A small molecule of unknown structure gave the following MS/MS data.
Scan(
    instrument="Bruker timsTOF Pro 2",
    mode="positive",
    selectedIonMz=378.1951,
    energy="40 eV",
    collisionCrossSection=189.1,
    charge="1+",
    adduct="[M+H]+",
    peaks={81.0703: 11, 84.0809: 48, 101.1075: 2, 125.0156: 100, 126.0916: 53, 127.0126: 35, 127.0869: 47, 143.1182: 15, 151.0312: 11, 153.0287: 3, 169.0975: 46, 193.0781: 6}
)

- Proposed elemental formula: C20H28ClN3O2
- Connectivity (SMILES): O=C(NC1CCN(C(C)=O)CC1)NC(c1cccc(Cl)c1)C1CCCC1
- Compound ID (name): 3-(1-acetylpiperidin-4-yl)-1-[(3-chlorophenyl)(cyclopentyl)methyl]urea
